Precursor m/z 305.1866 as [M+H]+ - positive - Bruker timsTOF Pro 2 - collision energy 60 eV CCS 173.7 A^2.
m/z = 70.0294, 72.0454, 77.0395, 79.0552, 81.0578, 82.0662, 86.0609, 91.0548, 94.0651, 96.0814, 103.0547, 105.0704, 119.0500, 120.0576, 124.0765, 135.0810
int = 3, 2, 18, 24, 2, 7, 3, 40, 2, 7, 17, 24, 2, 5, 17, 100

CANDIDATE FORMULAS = C14H25FN2O4 (-1.7 ppm), C17H24N2O3 (+2.1 ppm), C12H25ClN6O (+4.9 ppm); 15 CHNOPSFCl formulas within 10 ppm
FORMULA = C17H24N2O3
FRAGMENTS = 135.0810 C9H11O+; 124.0765 C7H10NO+; 105.0704 C8H9+; 103.0547 C8H7+; 96.0814 C6H10N+; 91.0548 C7H7+; 79.0552 C6H7+; 77.0395 C6H5+
SMILES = COc1ccc(CNC(=O)N2CCOCC2C2CC2)c(C)c1
